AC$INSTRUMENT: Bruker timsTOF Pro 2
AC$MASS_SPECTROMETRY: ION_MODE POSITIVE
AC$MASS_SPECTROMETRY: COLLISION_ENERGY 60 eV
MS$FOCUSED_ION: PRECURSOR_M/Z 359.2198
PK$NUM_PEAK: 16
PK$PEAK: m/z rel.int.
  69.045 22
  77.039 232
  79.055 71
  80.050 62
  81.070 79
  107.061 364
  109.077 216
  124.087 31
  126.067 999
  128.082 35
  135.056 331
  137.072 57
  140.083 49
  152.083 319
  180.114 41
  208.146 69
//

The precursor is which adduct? [M+H]+
Predicted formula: C18H26N6O2
What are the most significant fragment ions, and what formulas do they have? 135.056 C7H7N2O+; 126.067 C5H8N3O+; 107.061 C6H7N2+
SMILES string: C1CCCC(Cc2nn(C)c(=O)n2C)C1NC(=O)c1cc(C)nnc1C
